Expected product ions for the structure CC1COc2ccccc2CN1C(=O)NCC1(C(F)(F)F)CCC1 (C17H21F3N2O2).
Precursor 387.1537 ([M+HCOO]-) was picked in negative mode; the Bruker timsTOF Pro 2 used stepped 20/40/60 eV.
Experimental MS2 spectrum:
| m/z | rel. int. | ion |
|---|---|---|
| 106.040 | 6 |  |
| 106.042 | 5 | C7H6O- |
| 160.076 | 7 | C10H10NO- |
| 162.092 | 100 | C10H12NO- |
